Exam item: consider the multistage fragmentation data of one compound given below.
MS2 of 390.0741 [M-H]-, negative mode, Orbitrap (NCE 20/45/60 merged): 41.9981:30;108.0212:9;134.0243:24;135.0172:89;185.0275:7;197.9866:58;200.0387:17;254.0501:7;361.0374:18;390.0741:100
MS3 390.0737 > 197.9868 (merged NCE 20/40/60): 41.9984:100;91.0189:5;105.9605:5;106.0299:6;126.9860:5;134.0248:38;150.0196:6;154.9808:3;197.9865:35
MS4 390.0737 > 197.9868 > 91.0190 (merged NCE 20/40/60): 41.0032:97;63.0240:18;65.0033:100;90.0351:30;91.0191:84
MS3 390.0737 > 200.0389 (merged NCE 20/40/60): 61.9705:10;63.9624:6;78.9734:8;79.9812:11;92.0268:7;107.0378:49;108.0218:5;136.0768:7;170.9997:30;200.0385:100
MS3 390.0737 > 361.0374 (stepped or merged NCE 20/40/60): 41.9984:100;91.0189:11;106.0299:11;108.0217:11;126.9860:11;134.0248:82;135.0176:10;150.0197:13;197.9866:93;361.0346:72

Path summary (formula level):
C15H15F3N3O4S- -(C8H11F3N2)-> C7H4NO4S- -(CHNO3S)-> C6H3O-
C15H15F3N3O4S- -(C7H5F3N2O)-> C8H10NO3S-
C15H15F3N3O4S- -(C2H5)-> C13H10F3N3O4S-
Which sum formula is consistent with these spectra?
C15H16F3N3O4S
Candidate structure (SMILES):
CCOc1cccc(S(=O)(=O)NC(=O)C(C)n2ccc(C(F)(F)F)n2)c1
